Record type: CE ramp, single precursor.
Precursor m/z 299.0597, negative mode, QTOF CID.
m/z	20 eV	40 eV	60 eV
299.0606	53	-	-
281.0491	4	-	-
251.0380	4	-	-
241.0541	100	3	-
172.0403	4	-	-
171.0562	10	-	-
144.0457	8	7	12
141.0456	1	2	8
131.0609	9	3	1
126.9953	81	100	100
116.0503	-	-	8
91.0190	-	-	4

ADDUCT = [M-H]-
FRAGMENTS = 144.0457 C9H6NO-; 126.9953 C6H4ClO-
FORMULA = C16H13ClN2O2
SMILES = N#CCc1ccccc1NC(=O)COc1cccc(Cl)c1
NAME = 2-(3-chlorophenoxy)-N-[2-(cyanomethyl)phenyl]acetamide
